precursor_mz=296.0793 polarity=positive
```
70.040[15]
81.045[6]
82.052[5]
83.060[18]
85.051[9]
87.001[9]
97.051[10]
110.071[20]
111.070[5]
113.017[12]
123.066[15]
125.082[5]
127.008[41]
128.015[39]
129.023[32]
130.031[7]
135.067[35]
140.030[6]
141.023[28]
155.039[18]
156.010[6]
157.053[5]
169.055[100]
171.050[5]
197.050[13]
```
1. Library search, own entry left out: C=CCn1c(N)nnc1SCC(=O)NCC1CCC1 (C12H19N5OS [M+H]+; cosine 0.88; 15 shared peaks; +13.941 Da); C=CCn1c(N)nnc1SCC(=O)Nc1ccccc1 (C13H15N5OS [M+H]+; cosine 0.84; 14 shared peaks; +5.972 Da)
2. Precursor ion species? [M+H]+
3. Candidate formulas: C9H12F3N5OS (+1.9 ppm), C9H15F2N5S2 (-5.7 ppm), C10H14FNO8 (+5.7 ppm), C11H19ClNO4P (-6.8 ppm), C9H9F4N5O2 (+9.4 ppm); 44 CHNOPSFCl formulas within 10 ppm
4. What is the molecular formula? C9H12F3N5OS
5. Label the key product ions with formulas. 169.055 C6H9N4S+, 129.023 C3H5N4S+, 127.008 C3H3N4S+
6. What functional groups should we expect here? amide, thioether, trifluoromethyl
7. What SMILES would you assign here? c1(SCC(=O)NCC(F)(F)F)nnc(N)n1CC=C
8. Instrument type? Bruker timsTOF Pro 2
9. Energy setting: 40 eV
10. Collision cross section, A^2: 160.4
